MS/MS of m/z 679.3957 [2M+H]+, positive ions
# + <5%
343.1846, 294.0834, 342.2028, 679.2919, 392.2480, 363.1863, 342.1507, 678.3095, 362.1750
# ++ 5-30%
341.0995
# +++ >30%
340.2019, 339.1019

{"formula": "C20H25N3O2", "instrument": "Bruker timsTOF Pro 2", "collision_energy": "20 eV", "ccs": "251.0"}
